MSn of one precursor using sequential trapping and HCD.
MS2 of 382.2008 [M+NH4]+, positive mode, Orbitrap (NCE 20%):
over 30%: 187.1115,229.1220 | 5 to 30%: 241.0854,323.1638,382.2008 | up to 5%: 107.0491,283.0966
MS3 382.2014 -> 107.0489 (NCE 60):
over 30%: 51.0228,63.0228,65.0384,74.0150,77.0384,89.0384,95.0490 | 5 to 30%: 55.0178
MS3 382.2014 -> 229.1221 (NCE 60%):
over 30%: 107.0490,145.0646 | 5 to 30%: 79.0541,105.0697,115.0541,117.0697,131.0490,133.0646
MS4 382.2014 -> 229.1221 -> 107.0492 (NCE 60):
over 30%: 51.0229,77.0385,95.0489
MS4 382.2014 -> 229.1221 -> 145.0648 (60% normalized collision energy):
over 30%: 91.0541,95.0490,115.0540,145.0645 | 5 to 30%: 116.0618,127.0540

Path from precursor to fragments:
C23H28NO4+ -(C16H21NO3)-> C7H7O+
C23H28NO4+ -(C8H11NO2)-> C15H17O2+ -(C8H10O)-> C7H7O+
C23H28NO4+ -(C8H11NO2)-> C15H17O2+ -(C5H8O)-> C10H9O+
Neutral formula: C23H24O4
What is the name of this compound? cyclofenil
What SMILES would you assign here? CC(=O)Oc1ccc(C(=C2CCCCC2)c2ccc(OC(C)=O)cc2)cc1
